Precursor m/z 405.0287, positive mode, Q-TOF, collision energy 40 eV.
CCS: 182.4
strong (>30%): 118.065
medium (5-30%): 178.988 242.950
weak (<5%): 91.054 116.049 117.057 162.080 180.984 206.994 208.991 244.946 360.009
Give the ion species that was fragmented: [M+H]+. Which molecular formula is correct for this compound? C16H12ClF3N2O3S. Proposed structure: NC(=O)C1Cc2ccccc2N1S(=O)(=O)c1ccc(Cl)c(C(F)(F)F)c1.
